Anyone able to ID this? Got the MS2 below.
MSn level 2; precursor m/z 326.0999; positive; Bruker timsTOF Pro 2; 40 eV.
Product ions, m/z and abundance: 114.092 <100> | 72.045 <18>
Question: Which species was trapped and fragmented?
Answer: [M+H]+
Question: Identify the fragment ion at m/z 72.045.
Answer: C3H6NO+
Question: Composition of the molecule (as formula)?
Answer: C14H19N3O2S2
Question: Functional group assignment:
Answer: amide; thioether; thiophene; pyrimidine
Question: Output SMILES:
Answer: CCn1c(SCCCC(=O)N(C)C)nc2ccsc2c1=O
